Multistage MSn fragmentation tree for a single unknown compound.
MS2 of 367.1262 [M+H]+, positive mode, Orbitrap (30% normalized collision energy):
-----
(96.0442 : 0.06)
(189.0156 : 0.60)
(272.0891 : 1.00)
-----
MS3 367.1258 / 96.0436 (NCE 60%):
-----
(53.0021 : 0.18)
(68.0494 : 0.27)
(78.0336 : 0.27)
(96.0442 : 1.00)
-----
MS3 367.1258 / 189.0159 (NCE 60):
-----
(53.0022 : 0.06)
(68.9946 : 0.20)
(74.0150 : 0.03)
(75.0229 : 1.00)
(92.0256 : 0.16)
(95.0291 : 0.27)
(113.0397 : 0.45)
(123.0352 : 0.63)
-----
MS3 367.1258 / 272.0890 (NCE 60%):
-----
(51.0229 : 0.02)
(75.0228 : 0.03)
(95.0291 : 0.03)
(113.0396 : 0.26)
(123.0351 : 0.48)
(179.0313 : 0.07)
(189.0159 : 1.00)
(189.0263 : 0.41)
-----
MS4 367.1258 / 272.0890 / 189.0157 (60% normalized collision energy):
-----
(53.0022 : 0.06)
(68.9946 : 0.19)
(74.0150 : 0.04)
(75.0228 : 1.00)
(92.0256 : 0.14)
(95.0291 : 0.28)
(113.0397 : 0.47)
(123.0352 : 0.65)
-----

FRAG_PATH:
C18H18F3N2O3+, minus C13H12F3NO2 gives C5H6NO+
C18H18F3N2O3+, minus C10H14N2O gives C8H4F3O2+
C18H18F3N2O3+, minus C5H5NO gives C13H13F3NO2+, minus C5H9N gives C8H4F3O2+
1. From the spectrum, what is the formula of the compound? C18H17F3N2O3
2. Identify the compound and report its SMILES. c1cc(C(=O)N2CCCC(Oc3ccncc3)C2)ccc1OC(F)(F)F
